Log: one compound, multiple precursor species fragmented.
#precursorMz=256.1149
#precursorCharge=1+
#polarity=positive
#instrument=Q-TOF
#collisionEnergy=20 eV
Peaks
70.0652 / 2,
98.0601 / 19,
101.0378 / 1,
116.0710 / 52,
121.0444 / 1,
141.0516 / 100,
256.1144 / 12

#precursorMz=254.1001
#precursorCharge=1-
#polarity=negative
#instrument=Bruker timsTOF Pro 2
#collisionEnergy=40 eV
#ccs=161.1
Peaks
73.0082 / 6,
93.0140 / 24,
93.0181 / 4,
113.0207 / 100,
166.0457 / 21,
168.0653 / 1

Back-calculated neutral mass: 255.1076 from 256.1149 as [M+H]+; 255.1074 from 254.1001 as [M-H]-.
- What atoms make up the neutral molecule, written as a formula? C13H15F2NO2
- Dominant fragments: from the [M-H]- precursor, 166.0457 C9H6F2N-, 113.0207 C6H3F2-, 93.0140 C6H2F-, 73.0082 C6H-
- In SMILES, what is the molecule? CC(c1ccc(F)c(F)c1)N1CCC(C(=O)O)C1
- Identified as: 1-[1-(3,4-difluorophenyl)ethyl]pyrrolidine-3-carboxylic acid
